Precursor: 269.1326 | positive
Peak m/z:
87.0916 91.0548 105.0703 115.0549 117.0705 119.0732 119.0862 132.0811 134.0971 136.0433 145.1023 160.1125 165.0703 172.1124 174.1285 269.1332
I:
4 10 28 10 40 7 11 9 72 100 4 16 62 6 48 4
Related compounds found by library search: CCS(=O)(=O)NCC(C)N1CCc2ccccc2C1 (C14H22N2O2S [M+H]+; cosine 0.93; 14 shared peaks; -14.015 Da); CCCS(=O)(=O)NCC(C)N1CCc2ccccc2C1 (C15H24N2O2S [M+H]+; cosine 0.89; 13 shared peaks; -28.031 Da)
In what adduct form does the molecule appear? [M+H]+
Give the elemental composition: C13H20N2O2S
If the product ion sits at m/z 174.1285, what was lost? CH5NO2S
Annotation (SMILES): CC(CNS(C)(=O)=O)N1CCc2ccccc2C1
Proper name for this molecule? N-[2-(1,2,3,4-tetrahydroisoquinolin-2-yl)propyl]methanesulfonamide
Instrument: Bruker timsTOF Pro 2
CE: 40 eV
Collision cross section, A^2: 157.6
